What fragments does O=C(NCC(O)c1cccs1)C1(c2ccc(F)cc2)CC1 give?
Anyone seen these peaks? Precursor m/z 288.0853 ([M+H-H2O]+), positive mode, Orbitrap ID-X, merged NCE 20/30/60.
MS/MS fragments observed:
Abundant:
135.060 [C9H8F+]	115.054 [C9H7+]
Less abundant:
163.055 [C10H8FO+]	133.044 [C9H6F+]	288.086 [C16H15FNOS+]	109.044 [C7H6F+]
